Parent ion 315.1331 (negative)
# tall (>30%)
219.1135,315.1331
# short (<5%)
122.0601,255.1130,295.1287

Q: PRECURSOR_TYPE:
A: [M-H]-
Q: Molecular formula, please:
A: C15H19F3N2O2
Q: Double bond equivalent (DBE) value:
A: 6
Q: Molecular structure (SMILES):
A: Cc1cc(C)c(C(=O)N(CCC(F)(F)F)CC2CC2)c(=O)[nH]1
Q: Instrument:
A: Bruker timsTOF Pro 2
Q: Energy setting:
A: 20 eV
Q: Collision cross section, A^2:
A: 170.4
